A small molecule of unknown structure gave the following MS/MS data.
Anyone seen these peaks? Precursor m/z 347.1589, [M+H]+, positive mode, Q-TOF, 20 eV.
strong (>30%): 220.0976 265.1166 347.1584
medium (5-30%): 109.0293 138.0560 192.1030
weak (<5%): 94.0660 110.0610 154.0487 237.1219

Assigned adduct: [M+H]+. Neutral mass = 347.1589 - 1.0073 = 346.1516 Da.
65 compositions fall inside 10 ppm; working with C16H21F3N2O3 (+3.5 ppm; RDBE 6).
Which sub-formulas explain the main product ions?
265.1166 C11H16F3N2O2+, loss of C5H6O
237.1219 C10H16F3N2O+, loss of C6H6O2
220.0976 C12H14NO3+, loss of C4H8F3N
Q: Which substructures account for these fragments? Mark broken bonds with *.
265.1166 *C(=O)N1CCCC(C(=O)N(CC)CC(F)(F)F)C1
237.1219 *N1CCCC(C(=O)N(CC)CC(F)(F)F)C1
220.0976 *C(=O)C1CCCN(C(=O)c2ccc(C)o2)C1
All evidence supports C16H21F3N2O3 with the connectivity CCN(CC(F)(F)F)C(=O)C1CCCN(C(=O)c2ccc(C)o2)C1.
Heads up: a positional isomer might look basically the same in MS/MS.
